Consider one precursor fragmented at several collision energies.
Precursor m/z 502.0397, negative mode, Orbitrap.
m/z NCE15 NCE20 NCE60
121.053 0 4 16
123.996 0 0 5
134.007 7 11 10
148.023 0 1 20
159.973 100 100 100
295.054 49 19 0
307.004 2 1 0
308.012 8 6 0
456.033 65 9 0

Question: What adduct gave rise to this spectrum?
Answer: [M+HCOO]-
Question: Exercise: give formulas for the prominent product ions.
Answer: 456.033 C22H16Cl2N3O2S-; 159.973 C6H4Cl2N-; 148.023 C8H6NS-; 134.007 C7H4NS-
Question: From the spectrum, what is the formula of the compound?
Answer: C22H17Cl2N3O2S
Question: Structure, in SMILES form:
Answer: Cc1cc(OCc2nc3ccccc3s2)ccc1NC(=O)Nc1ccc(Cl)c(Cl)c1
Question: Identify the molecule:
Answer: diflapolin
